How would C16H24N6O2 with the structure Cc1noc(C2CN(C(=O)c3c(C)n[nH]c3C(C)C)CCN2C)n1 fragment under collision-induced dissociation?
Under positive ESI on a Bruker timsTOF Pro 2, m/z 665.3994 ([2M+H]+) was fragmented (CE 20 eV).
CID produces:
"Mass","height","annotation"
"333.2036","100","C16H25N6O2+"
"249.1723","19","C13H21N4O+"
"151.0910","6",""
"249.1845","3",""
